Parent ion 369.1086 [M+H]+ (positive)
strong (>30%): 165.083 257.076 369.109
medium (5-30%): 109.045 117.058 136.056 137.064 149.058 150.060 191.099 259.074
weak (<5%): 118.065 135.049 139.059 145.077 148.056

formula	C17H18F2N2O3S
fragments	136.056 C8H7FN+; 118.065 C8H8N+; 117.058 C8H7N+; 109.045 C7H6F+
diagnostic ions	109.045 = fluorobenzyl
name	2-(4-fluoro-3-{[2-(4-fluorophenoxy)ethyl]amino}phenyl)-1lambda6,2-thiazolidine-1,1-dione
smiles	O=S1(=O)CCCN1c1ccc(F)c(NCCOc2ccc(F)cc2)c1
instrument	Bruker timsTOF Pro 2
collision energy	stepped 20/40/60 eV
ccs	183.1
